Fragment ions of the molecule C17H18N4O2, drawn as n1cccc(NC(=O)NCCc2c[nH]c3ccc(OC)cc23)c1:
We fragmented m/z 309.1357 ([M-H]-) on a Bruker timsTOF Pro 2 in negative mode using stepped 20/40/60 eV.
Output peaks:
| peak_mz | Rel. Int. |
| ----- | ----- |
| 93.0455 | 476 |
| 144.0457 | 644 |
| 174.0798 | 558 |
| 189.1034 | 1000 |
| 190.1009 | 23 |
| 309.1378 | 28 |
CCS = 187.9
